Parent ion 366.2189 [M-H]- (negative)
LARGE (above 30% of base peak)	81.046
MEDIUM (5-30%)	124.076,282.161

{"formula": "C22H29N3O2", "precursor_ion": "C22H28N3O2-", "fragments": "282.161 C17H20N3O-; 124.076 C7H10NO-; 81.046 C4H5N2-", "smiles": "C1COCCC1n1nc(C)cc1C(=O)NCC1CCCC1c1ccccc1", "instrument": "Bruker timsTOF Pro 2", "collision_energy": "40 eV", "ccs": "197.7"}
